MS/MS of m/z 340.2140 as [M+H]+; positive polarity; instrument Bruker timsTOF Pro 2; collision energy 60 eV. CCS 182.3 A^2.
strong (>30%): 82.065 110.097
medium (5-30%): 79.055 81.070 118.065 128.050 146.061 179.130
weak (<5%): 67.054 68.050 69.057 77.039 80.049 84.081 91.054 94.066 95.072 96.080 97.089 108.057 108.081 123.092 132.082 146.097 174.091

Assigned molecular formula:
C19H25N5O
Structure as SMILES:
O=C(CCN1CCCCC1Cn1cncn1)N1CCc2ccccc21
Identified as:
1-(2,3-dihydro-1H-indol-1-yl)-3-{2-[(1H-1,2,4-triazol-1-yl)methyl]piperidin-1-yl}propan-1-one
